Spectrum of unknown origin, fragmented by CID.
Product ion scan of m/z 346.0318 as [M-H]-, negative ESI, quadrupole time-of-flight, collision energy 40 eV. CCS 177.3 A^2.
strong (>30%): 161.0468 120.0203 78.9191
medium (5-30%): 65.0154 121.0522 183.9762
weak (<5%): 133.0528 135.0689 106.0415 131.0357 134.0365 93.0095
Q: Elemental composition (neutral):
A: C14H14BrN5O
Q: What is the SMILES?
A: Cc1cc(NC(=O)Cn2nc(C)c(C#N)c2N)ccc1Br
